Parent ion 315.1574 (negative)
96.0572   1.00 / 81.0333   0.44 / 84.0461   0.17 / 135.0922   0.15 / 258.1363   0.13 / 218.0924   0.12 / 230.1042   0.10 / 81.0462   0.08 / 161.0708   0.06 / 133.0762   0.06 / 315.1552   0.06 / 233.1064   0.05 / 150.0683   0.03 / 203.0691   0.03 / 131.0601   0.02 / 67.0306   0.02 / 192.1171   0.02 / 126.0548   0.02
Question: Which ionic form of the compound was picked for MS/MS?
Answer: [M-H]-
Question: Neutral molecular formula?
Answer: C15H20N6O2
Question: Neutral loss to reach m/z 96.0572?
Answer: C11H13N3O2
Question: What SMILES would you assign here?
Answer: CN1C(=O)CCC(C(=O)Nc2nccn2C)C1c1nccn1C
Question: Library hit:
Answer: (2S,3S)-1-methyl-N,2-bis(1-methyl-1H-imidazol-2-yl)-6-oxopiperidine-3-carboxamide
Question: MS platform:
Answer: Bruker timsTOF Pro 2
Question: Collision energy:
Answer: 40 eV
Question: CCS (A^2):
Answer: 175.1
